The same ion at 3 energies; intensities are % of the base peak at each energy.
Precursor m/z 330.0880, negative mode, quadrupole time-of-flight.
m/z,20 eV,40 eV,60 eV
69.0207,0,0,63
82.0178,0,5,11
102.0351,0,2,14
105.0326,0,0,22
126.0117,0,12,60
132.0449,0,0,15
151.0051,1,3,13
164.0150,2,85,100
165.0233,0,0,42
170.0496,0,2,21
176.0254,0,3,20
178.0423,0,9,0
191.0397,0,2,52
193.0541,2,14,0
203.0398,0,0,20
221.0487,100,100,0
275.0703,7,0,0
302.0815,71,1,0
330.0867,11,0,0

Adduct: [M-H]-
Fragments: 193.0541 C10H10ClN2-, 69.0207 CHN4-
Formula: C14H14ClN7O
Smiles: n1nncn1CC(=O)Nc1cnn(-c2cccc(Cl)c2)c1CC
